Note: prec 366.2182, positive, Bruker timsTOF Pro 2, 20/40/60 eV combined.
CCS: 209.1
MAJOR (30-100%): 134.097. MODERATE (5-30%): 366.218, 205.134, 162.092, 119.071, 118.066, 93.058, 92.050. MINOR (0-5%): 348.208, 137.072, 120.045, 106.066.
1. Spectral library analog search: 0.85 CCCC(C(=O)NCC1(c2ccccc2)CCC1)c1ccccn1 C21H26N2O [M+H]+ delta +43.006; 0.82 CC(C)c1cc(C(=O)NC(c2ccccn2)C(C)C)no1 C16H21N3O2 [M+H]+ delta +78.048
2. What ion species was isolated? [M+H]+
3. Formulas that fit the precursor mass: C16H33Cl2N5 (-1.0 ppm), C22H27N3O2 (+1.6 ppm), C12H25F2N9O2 (+2.7 ppm), C18H23N9 (+9.0 ppm), C12H31N9S2 (-9.5 ppm); 35 CHNOPSFCl formulas within 10 ppm
4. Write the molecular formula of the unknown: C22H27N3O2
5. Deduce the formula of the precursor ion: C22H28N3O2+
6. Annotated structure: CCCC(C(=O)Nc1ccc(C(=O)NC2CCCC2)cc1)c1ccccn1
